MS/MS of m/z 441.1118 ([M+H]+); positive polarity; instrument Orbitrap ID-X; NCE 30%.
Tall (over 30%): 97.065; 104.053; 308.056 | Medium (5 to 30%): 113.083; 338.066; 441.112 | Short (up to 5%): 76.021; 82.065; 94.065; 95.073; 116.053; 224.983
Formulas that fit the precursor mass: C25H17ClN4O2 (+1.2 ppm), C17H23F3N2O4S2 (-1.4 ppm), C27H17FO5 (-3.4 ppm); 156 CHNOPSFCl formulas within 5 ppm
Formula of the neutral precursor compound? C17H23F3N2O4S2
For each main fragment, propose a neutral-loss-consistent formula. 338.066 C13H15F3NO4S+; 308.056 C12H13F3NO3S+; 113.083 C6H11NO+; 104.053 C4H10NS+; 97.065 C6H9O+; 82.065 C5H8N+
m/z 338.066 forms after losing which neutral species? C4H9NS
Deduced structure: O=S(=O)(NCC1(N2CCSCC2)CCOCC1)c1ccccc1OC(F)(F)F
